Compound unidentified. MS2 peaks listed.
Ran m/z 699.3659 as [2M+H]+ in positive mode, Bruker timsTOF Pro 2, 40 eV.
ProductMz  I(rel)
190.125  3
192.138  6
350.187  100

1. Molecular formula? C21H23N3O2
2. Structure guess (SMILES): c1ccc2c(CC(=O)N3C(C)Cc4cc(OC)ccc4C3C)c[nH]c2n1
